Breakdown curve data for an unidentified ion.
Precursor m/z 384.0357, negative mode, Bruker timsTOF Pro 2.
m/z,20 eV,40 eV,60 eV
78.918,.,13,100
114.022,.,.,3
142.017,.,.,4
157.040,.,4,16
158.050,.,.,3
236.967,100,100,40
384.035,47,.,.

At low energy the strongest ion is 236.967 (C9H6BrN2O-), but at high energy 78.918 (Br-) outgrows it.
1. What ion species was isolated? [M-H]-
2. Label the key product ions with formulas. 236.967 C9H6BrN2O-, 157.040 C9H5N2O-, 78.918 Br-
3. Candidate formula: C18H16BrN3O2
4. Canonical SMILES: O=C(Cc1nc2ccc(Br)cc2c(=O)[nH]1)NCCc1ccccc1
